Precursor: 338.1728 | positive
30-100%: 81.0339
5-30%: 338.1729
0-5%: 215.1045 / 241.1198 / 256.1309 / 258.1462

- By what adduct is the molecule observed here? [M+H]+
- Formula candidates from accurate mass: C11H24ClF4N5 (-0.3 ppm), C17H19N7O (+1.2 ppm), C14H20FN7O2 (-2.2 ppm); 38 CHNOPSFCl formulas within 10 ppm
- What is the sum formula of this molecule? C17H19N7O
- Note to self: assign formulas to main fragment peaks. 256.1309 C12H14N7+; 215.1045 C10H11N6+; 81.0339 C5H5O+
- Can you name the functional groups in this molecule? tertiary amine, nitrile, piperazine, furan, pyrazole, pyrimidine
- Library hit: 3-(4-{4-[(furan-2-yl)methyl]piperazin-1-yl}-1H-pyrazolo[3,4-d]pyrimidin-1-yl)propanenitrile
- Structure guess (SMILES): N#CCCn1ncc2c(N3CCN(Cc4ccco4)CC3)ncnc21
- MS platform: Bruker timsTOF Pro 2
- Collision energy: stepped 20/40/60 eV
- CCS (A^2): 180.8
